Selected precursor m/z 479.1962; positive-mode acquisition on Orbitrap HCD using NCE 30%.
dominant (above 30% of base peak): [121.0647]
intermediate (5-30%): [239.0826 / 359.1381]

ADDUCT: [M+H]+
CANDIDATE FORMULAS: C30H26N2O4 (-0.7 ppm), C15H30N10O4S2 (-0.8 ppm), C26H30F3O3P (+1.0 ppm), C17H30F4N4O5S (+3.4 ppm); 138 CHNOPSFCl formulas within 5 ppm
FORMULA: C30H26N2O4
FRAGMENTS: 359.1381 C22H19N2O3+; 121.0647 C8H9O+
CLASS: Anthracenes / Anthraquinones
GROUPS: ketone, phenol, aniline nitrogen, benzene ring
SMILES: Oc1ccc(CCNc2ccc(NCCc3ccc(O)cc3)c3c2C(=O)c2ccccc2C3=O)cc1
